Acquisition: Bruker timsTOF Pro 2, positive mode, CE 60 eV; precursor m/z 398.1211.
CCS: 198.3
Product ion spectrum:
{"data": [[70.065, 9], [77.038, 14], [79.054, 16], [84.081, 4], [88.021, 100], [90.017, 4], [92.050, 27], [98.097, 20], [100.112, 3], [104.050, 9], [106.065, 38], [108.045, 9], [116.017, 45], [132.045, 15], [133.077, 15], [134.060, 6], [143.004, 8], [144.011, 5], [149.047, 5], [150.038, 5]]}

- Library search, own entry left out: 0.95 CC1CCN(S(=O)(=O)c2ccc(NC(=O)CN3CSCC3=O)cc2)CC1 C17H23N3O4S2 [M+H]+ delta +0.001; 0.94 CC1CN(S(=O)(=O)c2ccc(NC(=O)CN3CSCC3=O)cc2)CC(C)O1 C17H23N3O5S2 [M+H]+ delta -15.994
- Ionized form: [M+H]+
- What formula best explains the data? C17H23N3O4S2
- Fingerprint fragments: 77.038 = phenyl
- Structure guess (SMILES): O=C(CN1CSCC1=O)Nc1ccc(S(=O)(=O)N2CCCCCC2)cc1
- Which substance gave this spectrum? N-[4-(azepane-1-sulfonyl)phenyl]-2-(4-oxo-1,3-thiazolidin-3-yl)acetamide
